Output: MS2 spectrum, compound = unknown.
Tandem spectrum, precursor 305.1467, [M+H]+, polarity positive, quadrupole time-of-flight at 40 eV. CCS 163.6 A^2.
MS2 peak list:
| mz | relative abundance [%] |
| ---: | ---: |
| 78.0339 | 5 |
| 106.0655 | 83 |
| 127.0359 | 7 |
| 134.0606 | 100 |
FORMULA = C17H18F2N2O
GROUPS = amide, benzene ring, pyridine, aryl fluoride
SMILES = CC(CNC(=O)CCc1ccccn1)c1ccc(F)c(F)c1
